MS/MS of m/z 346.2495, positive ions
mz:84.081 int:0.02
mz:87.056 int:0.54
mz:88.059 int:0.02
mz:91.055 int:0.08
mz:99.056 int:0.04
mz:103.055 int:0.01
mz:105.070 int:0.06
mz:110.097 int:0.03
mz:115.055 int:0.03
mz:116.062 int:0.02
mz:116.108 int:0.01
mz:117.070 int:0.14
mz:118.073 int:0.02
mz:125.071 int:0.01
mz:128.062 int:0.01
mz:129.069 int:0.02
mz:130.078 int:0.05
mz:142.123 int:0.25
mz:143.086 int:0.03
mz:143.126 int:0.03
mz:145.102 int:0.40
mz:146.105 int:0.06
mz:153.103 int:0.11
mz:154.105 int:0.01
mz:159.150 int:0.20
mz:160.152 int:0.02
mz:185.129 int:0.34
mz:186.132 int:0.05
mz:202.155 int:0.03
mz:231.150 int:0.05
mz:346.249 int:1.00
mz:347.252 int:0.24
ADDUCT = [M+H]+
FORMULA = C20H31N3O2
FRAGMENTS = 185.129 C9H17N2O2+, 145.102 C11H13+, 87.056 C3H7N2O+
DIAGNOSTIC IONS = 91.055 = benzyl/tropylium
GROUPS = methoxy, tertiary amine, urea, benzene ring, piperidine
SMILES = COC1CCN(CCNC(=O)NC2CCCCc3ccccc32)CC1
INSTRUMENT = Bruker timsTOF Pro 2
COLLISION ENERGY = stepped 20/40/60 eV
CCS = 189.1
